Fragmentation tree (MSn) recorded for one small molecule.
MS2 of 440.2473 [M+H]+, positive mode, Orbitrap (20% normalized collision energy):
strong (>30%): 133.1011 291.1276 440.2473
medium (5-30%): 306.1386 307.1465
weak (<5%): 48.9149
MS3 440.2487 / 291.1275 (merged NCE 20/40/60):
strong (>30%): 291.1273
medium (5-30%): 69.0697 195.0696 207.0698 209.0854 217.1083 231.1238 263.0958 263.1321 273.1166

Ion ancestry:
C24H34N5OS+, minus C10H15N gives C14H19N4OS+
{"formula": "C24H33N5OS", "name": "1-[2-(THIOMORPHOLIN-4-YL)PYRIMIDIN-5-YL]-N-[(2,4,6-TRIMETHYLPHENYL)METHYL]PIPERIDINE-4-CARBOXAMIDE", "smiles": "Cc1cc(C)c(CNC(=O)C2CCN(c3cnc(N4CCSCC4)nc3)CC2)c(C)c1"}
